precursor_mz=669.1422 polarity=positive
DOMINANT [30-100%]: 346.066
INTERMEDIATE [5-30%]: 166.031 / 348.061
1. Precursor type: [2M+Na]+
2. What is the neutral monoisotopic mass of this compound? 323.0762
3. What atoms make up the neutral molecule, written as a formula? C14H17N3O2S2
4. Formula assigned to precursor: C28H34N6NaO4S4+
5. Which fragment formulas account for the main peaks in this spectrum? 166.031 C6H9NNaOS+
6. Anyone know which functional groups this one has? lactam, thioether, thiazole, pyrimidine
7. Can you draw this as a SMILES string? Cc1csc2nc(CSC3CCCCNC3=O)cc(=O)n12
8. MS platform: Bruker timsTOF Pro 2
9. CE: 60 eV
10. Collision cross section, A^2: 241.5
